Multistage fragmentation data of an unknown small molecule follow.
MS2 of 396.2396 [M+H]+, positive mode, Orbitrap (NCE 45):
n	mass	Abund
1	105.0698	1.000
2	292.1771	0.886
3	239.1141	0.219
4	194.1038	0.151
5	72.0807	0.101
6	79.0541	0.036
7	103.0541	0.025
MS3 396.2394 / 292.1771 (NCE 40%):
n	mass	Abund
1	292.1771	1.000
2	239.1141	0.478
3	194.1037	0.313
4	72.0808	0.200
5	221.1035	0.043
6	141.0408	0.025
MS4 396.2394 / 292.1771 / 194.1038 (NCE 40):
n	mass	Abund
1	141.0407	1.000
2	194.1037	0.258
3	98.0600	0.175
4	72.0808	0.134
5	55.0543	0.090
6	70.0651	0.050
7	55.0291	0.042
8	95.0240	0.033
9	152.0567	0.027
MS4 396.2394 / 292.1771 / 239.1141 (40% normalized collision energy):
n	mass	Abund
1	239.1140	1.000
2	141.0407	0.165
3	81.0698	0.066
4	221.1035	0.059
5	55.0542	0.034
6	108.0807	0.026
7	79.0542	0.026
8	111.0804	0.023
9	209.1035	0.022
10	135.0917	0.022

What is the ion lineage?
C22H30N5O2+, minus C8H8 gives C14H22N5O2+, minus C6H10O gives C8H12N5O+
{"formula": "C22H29N5O2", "smiles": "O=C(c1nnc(N2CCC3(CCOC3)C2)n1CCc1ccccc1)N1CCCC1"}
